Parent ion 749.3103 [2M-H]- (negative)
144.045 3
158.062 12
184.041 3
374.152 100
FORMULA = C22H21N3O3
GROUPS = amide, lactam, benzene ring, pyridine
NAME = 2-(4-oxo-1,4-dihydroquinolin-1-yl)-N-{3-[(2-oxopyrrolidin-1-yl)methyl]phenyl}acetamide
SMILES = C(=O)(Cn1ccc(=O)c2ccccc21)Nc1cccc(CN2CCCC2=O)c1
INSTRUMENT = Bruker timsTOF Pro 2
COLLISION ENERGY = 20/40/60 eV combined
CCS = 260.6
